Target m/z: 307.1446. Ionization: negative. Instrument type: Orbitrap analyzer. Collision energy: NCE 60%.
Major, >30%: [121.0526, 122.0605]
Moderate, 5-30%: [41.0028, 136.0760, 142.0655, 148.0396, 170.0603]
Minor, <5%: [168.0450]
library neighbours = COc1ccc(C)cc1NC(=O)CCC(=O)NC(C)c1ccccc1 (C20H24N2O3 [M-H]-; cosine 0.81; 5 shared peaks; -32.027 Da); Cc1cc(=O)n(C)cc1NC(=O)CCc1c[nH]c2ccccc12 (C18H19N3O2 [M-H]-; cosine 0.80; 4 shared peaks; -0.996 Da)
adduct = [M-H]-
candidate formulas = C16H24ClF3 (0.0 ppm), C9H18F2N8O2 (-0.7 ppm), C19H20N2O2 (-2.0 ppm), C12H17FN8O (+3.1 ppm), C12H25FN4S2 (+4.6 ppm); 13 CHNOPSFCl formulas within 5 ppm
formula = C19H20N2O2
fragments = 170.0603 C11H8NO-; 122.0605 C7H8NO-; 121.0526 C7H7NO-
rdbe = 11
groups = amide, methoxy, benzene ring, indole
smiles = COc1ccc(C)cc1NC(=O)CCc1cccc2[nH]ccc12
name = 3-(1H-INDOL-4-YL)-N-(2-METHOXY-5-METHYLPHENYL)PROPANAMIDE
